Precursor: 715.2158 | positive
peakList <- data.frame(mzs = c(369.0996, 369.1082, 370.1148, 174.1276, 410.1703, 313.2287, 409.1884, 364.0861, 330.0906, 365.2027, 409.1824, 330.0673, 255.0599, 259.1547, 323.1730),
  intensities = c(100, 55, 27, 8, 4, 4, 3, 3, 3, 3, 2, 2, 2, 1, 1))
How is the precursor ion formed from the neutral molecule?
[2M+Na]+
Top-ranked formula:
C15H17F3N2O4
Which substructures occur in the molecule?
carboxylic acid; amide; pyridine; pyrrolidine; trifluoromethyl
Top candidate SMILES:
CC(C)c1cc(C(=O)N2CC(C(=O)O)C(C(F)(F)F)C2)cc(O)n1
Which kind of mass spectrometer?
Bruker timsTOF Pro 2
Energy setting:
stepped 20/40/60 eV
CCS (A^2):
258.4
